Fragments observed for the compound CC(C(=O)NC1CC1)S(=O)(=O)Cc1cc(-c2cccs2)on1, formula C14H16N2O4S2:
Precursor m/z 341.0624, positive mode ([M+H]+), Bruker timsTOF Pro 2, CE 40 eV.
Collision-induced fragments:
strong (>30%): 136.0222 110.9906
medium (5-30%): 109.0111 165.0245 164.0168 98.0607 138.0181 123.0272
